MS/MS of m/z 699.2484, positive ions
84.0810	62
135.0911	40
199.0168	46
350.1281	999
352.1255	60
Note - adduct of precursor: [2M+H]+
Theoretical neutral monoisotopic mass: 349.1209
Elemental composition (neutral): C15H19N5O3S
Substructures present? amide, sulfonamide, pyridine, piperidine, imidazole
Give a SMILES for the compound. Cc1ncc(S(N)(=O)=O)cc1C(=O)N1CCCCC1c1ncc[nH]1
Name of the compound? 5-[2-(1H-imidazol-2-yl)piperidine-1-carbonyl]-6-methylpyridine-3-sulfonamide
MS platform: Bruker timsTOF Pro 2
Energy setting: 20/40/60 eV combined
Collision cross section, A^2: 246.1
